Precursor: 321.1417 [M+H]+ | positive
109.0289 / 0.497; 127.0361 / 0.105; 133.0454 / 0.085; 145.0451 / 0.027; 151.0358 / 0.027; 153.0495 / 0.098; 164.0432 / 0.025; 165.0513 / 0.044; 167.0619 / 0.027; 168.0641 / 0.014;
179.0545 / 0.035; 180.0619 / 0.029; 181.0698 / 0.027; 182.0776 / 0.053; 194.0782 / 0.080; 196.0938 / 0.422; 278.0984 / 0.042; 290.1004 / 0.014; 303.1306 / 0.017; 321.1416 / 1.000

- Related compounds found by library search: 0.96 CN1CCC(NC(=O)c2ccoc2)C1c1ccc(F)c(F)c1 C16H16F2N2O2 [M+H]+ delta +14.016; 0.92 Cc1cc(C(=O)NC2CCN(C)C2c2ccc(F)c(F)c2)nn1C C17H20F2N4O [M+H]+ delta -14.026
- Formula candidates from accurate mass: C14H19F3N2O3 (-1.1 ppm), C17H18F2N2O2 (+2.5 ppm), C14H22ClF5 (+4.4 ppm), C13H25N2O3PS (+6.5 ppm), C13H24ClF3O3 (-6.8 ppm); 45 CHNOPSFCl formulas within 10 ppm
- Provide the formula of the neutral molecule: C17H18F2N2O2
- Unsaturation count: 9
- Name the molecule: N-[2-(3,4-difluorophenyl)-1-methylpyrrolidin-3-yl]-3-methylfuran-2-carboxamide
- SMILES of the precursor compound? Cc1ccoc1C(=O)NC1CCN(C)C1c1ccc(F)c(F)c1
- MS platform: Bruker timsTOF Pro 2
- Which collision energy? 20/40/60 eV combined
- CCS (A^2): 175.5
